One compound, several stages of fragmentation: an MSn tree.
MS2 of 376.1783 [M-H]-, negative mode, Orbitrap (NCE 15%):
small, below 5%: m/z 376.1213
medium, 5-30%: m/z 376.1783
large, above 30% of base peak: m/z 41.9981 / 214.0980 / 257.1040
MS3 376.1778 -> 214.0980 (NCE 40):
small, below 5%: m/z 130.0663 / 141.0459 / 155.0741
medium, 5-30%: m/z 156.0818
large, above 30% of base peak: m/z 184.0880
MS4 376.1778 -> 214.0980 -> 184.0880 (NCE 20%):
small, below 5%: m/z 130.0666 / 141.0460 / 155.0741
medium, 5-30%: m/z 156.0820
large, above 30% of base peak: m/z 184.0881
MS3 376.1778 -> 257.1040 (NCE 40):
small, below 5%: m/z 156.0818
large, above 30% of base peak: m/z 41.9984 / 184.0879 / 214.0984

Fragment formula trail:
C21H22N5O2- -(C9H10N2O)-> C12H12N3O- -(CH2O)-> C11H10N3-
C21H22N5O2- -(C8H9N)-> C13H13N4O2-
FORMULA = C21H23N5O2
SMILES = Cc1cnccc1CCNC(=O)Nc1cccc(-c2n[nH]c3c2COCC3)c1
